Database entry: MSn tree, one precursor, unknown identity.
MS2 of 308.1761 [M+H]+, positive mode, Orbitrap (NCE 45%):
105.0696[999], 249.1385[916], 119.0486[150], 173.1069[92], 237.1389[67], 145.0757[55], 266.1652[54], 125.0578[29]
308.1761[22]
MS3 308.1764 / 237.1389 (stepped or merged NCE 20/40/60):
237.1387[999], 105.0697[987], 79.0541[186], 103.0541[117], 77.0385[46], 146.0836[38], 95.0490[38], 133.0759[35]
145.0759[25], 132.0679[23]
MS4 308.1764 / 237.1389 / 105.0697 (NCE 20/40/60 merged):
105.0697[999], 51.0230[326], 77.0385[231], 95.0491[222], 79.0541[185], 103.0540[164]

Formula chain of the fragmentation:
C19H22N3O+, minus C3H5NO gives C16H17N2+, minus C8H8N2 gives C8H9+
1. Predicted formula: C19H21N3O
2. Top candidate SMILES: c12ccccc1n(CCc1ccccc1)c(CCNC(C)=O)n2
